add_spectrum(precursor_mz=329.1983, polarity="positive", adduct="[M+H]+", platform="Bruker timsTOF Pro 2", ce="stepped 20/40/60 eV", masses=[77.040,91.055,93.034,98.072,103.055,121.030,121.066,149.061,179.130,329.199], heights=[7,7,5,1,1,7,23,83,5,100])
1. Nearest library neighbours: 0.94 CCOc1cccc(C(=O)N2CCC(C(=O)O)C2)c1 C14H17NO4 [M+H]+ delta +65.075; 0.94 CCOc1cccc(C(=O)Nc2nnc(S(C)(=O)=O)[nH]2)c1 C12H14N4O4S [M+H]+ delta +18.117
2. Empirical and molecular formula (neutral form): C18H24N4O2
3. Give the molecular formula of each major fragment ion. 179.130 C9H15N4+, 149.061 C9H9O2+, 121.066 C8H9O+, 121.030 C7H5O2+, 93.034 C6H5O+, 91.055 C7H7+, 77.040 C6H5+
4. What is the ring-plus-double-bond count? 9
5. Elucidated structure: CCOc1cccc(C(=O)N2CCC(c3nncn3CC)CC2)c1
